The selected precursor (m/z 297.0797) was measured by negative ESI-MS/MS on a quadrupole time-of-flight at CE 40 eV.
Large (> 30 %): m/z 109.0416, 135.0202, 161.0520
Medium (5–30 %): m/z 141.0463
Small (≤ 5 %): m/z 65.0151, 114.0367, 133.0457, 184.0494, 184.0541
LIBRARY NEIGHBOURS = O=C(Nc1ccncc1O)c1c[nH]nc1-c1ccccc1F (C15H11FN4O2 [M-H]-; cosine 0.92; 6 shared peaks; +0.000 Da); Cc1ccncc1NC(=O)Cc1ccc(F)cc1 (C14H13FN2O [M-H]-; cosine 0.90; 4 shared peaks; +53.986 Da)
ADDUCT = [M-H]-
NEUTRAL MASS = 298.0866
CANDIDATE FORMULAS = C15H11FN4O2 (+1.3 ppm), C12H15ClF4N2 (+3.3 ppm), C10H12ClFN8 (+4.1 ppm), C11H19FO6S (-5.6 ppm), C10H20ClN2O4P (+6.9 ppm); 43 CHNOPSFCl formulas within 10 ppm
FORMULA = C15H11FN4O2
GROUPS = amide; benzene ring; pyridine; pyrazole; aryl fluoride
SMILES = O=C(Nc1ncccc1O)c1c[nH]nc1-c1ccccc1F
NAME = 3-(2-fluorophenyl)-N-(3-hydroxypyridin-2-yl)-1H-pyrazole-4-carboxamide
